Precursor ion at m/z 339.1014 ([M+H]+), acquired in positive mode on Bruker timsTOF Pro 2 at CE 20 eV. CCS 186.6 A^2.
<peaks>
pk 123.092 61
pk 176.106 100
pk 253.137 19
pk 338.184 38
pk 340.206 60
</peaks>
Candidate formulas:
C15H18N2O5S (+1.4 ppm), C18H15ClN4O (+2.0 ppm), C7H18Cl2F2N8O (-2.2 ppm), C14H23ClO5S (-4.0 ppm); 93 CHNOPSFCl formulas within 10 ppm
Top-ranked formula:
C15H18N2O5S
Structure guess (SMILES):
COc1c(C)cc(S(=O)(=O)N2CC3C(=O)NC(=O)C3C2)cc1C
